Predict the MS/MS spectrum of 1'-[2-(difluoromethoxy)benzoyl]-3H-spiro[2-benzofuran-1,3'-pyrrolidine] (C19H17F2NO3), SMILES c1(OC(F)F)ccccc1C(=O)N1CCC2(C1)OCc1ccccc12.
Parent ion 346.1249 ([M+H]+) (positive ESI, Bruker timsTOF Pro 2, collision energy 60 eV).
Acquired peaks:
mz,intensity,formula
74.0158,7,
75.0237,16,
77.0395,10,
91.0547,19,C7H7+
95.0296,100,C6H4F+
103.0547,25,C8H7+
115.0546,10,C9H7+
116.0616,6,C9H8+
117.0702,8,C9H9+
121.0289,19,C7H5O2+
123.0246,54,C7H4FO+
123.0610,16,
129.0702,6,C10H9+
130.0662,8,
131.0498,5,
131.0862,9,
141.0705,4,
150.0720,22,
171.0262,8,C8H5F2O2+
178.0675,7,
